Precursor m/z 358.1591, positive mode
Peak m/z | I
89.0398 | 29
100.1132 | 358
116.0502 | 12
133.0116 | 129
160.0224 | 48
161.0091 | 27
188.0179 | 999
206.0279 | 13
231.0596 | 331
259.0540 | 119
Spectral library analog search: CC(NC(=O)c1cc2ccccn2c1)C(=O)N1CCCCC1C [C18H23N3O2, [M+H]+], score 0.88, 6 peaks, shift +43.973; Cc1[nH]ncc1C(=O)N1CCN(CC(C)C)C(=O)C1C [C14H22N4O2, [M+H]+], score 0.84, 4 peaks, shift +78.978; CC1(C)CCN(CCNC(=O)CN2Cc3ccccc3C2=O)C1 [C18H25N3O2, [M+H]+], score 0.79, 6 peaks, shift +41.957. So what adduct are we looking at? [M+H]+. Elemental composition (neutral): C19H23N3O2S. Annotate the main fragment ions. 231.0596 C12H11N2OS+, 188.0179 C10H6NOS+, 100.1132 C6H14N+. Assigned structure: CC(NC(=O)c1ncsc1-c1ccccc1)C(=O)N1CCCCC1C. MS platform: Bruker timsTOF Pro 2. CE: 20/40/60 eV combined. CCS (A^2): 190.2.
